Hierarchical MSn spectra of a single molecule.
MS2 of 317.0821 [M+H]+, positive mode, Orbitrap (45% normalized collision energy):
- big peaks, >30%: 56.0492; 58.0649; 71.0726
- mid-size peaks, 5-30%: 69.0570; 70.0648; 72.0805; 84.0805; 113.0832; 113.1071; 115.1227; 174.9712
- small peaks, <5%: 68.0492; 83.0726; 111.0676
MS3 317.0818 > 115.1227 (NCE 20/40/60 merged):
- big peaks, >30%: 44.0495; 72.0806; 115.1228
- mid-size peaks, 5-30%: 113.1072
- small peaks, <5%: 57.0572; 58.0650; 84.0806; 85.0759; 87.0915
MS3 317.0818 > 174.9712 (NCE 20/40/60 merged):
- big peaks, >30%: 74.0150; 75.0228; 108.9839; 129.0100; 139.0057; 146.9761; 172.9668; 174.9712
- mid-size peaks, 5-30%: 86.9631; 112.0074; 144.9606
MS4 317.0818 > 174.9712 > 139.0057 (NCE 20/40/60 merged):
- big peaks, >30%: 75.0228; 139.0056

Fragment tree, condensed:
C14H19Cl2N2O2+ -(C8H4Cl2O2)-> C6H15N2+
C14H19Cl2N2O2+ -(C7H14N2O)-> C7H5Cl2O+
1. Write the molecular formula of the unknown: C14H18Cl2N2O2
2. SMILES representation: c1c(Cl)ccc(OCC(=O)N2CCN(CC)CC2)c1Cl
3. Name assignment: 2-(2,4-dichlorophenoxy)-1-(4-ethylpiperazin-1-yl)ethanone
